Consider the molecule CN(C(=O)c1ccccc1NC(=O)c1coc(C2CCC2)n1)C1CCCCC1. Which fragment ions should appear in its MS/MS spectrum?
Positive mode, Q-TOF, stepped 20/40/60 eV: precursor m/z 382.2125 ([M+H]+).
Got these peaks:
```
m=114.129;h=21 C7H16N+
m=195.057;h=11 C12H7N2O+
m=213.067;h=100 C12H9N2O2+
m=241.062;h=6 C13H9N2O3+
m=241.098;h=25 C14H13N2O2+
m=269.093;h=88 C15H13N2O3+
```
